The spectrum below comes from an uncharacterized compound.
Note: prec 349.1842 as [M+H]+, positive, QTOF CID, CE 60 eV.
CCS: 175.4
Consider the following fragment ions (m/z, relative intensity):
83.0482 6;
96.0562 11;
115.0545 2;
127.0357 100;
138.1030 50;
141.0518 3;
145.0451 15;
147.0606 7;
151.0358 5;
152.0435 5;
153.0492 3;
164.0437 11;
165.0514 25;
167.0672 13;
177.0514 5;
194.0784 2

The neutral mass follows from [M+H]+ as 349.1842 - 1.0073 = 348.1769 Da.
With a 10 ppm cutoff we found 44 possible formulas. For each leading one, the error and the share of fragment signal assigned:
C13H28N6OS2 +0.9 ppm, 74%
C15H23F3N4O2 -1.1 ppm, 75%
C18H22F2N4O +2.2 ppm, 99%
C11H19F3N10 +6.6 ppm, 91%
Final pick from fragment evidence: C18H22F2N4O, at +2.2 ppm, RDBE 9.
Breaking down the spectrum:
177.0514 C11H7F2+, loss of C7H16N4O
167.0672 C10H9F2+, loss of C8H14N4O
165.0514 C10H7F2+, loss of C8H16N4O
164.0437 C10H6F2+, loss of C8H17N4O
147.0606 C10H8F+, loss of C8H15FN4O
145.0451 C10H6F+, loss of C8H17FN4O
138.1030 C7H12N3+, loss of C11H11F2NO
127.0357 C7H5F2+, loss of C11H18N4O
83.0482 C5H7O+, loss of C13H16F2N4
Candidate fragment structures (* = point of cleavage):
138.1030 *c1nnc2n1CCCCC2
127.0357 *C(*)c1ccc(F)c(F)c1
What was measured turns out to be OC1CC(c2ccc(F)c(F)c2)N(Cc2nnc3n2CCCCC3)C1, i.e. C18H22F2N4O.
